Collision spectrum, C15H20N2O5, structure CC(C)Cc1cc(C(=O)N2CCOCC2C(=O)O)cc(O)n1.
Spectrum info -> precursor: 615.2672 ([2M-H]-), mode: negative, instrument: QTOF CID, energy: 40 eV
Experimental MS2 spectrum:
```
150.0925,54 C9H12NO-
194.0820,805
263.1401,668 C14H19N2O3-
307.1306,1000 C15H19N2O5-
```
CCS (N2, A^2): 234.4
